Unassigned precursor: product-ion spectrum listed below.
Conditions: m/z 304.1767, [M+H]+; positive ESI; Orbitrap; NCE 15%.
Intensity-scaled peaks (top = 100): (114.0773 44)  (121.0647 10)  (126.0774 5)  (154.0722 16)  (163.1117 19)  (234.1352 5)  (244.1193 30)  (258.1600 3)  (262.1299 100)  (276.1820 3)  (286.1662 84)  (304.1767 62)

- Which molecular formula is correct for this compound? C15H21N5O2
- SMILES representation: CCn1nnc(NC(=O)COc2cc(C)ccc2C(C)C)n1
